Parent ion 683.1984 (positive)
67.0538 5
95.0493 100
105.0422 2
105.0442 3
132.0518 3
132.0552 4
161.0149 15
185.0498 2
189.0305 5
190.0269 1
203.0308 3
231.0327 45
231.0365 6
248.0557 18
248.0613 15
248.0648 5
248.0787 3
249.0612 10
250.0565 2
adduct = [2M+H]+
neutral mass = 341.0946
formula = C16H15N5O2S
precursor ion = C32H31N10O4S2+
fragments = 248.0613 C10H10N5OS+, 95.0493 C6H7O+, 67.0538 C5H7+
smiles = CC(NC(=O)CSc1nnc2[nH]c3ccccc3n12)c1ccco1
instrument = Bruker timsTOF Pro 2
collision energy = 60 eV
ccs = 251.9
